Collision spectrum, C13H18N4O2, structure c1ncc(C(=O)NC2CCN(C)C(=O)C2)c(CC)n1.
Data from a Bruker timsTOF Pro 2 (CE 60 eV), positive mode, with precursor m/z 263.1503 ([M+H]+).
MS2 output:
    68.0497 : 4 [C4H6N+]
    77.0369 : 2
    79.0314 : 3
    80.0479 : 5 [C5H6N+]
    81.0337 : 2 [C5H5O+]
    84.0833 : 4
    94.0648 : 4 [C6H8N+]
    96.0461 : 2 [C5H6NO+]
    107.0614 : 3 [C6H7N2+]
    110.0602 : 6 [C6H8NO+]
    112.0767 : 100 [C6H10NO+]
Collision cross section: 162.7
